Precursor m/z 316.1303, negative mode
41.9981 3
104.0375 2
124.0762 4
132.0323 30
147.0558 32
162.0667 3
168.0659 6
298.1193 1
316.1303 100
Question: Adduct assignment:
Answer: [M-H]-
Question: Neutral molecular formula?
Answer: C16H19N3O4
Question: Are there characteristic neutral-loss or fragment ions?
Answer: 41.9981 = cyanate
Question: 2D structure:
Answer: Cn1cc(C(=O)NC2CCC(C(=O)O)CC2)c(-c2ccco2)n1
Question: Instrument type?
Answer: Orbitrap ID-X
Question: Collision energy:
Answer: stepped or merged NCE 20/45/60
